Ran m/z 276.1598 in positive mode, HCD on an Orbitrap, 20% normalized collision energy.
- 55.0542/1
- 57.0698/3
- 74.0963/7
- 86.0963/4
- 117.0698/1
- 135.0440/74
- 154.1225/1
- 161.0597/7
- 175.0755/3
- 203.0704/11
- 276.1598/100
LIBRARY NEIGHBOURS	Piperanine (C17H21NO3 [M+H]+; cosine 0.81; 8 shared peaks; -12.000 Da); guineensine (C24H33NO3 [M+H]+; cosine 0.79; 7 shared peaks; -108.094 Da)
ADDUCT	[M+H]+
FORMULA	C16H21NO3
DIAGNOSTIC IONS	135.0440 = methylenedioxybenzyl or methoxybenzoyl; 57.0698 = butyl cation
CLASS	Organoheterocyclic compounds / Benzodioxoles
GROUPS	amide; benzene ring
SMILES	CC(C)CNC(=O)C=CCCc1ccc2c(c1)OCO2
NAME	4,5-Dihydropiperlonguminine
